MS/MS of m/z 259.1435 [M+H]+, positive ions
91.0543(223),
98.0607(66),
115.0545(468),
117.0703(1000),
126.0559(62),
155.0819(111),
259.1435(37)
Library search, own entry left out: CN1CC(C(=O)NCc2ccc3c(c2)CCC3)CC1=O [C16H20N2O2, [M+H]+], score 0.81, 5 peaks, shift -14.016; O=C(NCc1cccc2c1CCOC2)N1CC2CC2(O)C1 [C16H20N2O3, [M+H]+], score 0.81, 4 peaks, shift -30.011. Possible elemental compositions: C15H18N2O2 (-2.3 ppm), C6H20FN6O2P (-2.8 ppm), C12H19FN2O3 (-6.8 ppm), C11H14N8 (+8.1 ppm); 15 CHNOPSFCl formulas within 10 ppm. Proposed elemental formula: C15H18N2O2. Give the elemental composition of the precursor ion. C15H19N2O2+. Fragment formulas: 155.0819 C7H11N2O2+; 126.0559 C6H8NO2+; 117.0703 C9H9+; 115.0545 C9H7+; 98.0607 C5H8NO+; 91.0543 C7H7+. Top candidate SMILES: CN1CC(C(=O)NCC=Cc2ccccc2)CC1=O. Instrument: Bruker timsTOF Pro 2. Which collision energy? 20/40/60 eV combined. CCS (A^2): 162.7.
